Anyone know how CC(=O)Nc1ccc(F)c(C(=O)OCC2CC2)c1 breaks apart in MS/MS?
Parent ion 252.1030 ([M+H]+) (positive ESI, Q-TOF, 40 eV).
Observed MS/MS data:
83.031 / 15
92.049 / 16 = C6H6N+
110.041 / 100 = C6H5FN+
111.026 / 22 = C6H4FO+
112.057 / 61 = C6H7FN+
138.034 / 17
180.042 / 28
180.047 / 65 = C9H7FNO2+
CCS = 154.8
